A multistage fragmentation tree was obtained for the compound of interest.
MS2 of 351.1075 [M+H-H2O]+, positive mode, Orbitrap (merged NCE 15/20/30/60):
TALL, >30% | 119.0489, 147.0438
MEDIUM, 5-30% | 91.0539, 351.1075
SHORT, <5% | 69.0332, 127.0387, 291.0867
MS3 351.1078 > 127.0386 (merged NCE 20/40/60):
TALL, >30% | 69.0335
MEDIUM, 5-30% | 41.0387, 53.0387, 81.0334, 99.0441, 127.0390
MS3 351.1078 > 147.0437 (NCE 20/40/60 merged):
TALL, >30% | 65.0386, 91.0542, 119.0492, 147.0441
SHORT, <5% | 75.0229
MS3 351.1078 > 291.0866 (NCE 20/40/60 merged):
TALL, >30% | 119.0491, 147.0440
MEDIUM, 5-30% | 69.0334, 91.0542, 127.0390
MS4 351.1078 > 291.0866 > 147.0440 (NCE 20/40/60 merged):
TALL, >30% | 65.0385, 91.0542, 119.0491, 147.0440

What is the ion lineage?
C17H19O8+ -(C11H12O5)-> C6H7O3+
C17H19O8+ -(C8H12O6)-> C9H7O2+
C17H19O8+ -(C2H4O2)-> C15H15O6+ -(C6H8O4)-> C9H7O2+
{"formula": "C17H20O9", "smiles": "CC(=O)OC1C(O)C(CO)OC(O)C1OC(=O)C=Cc1ccc(O)cc1"}
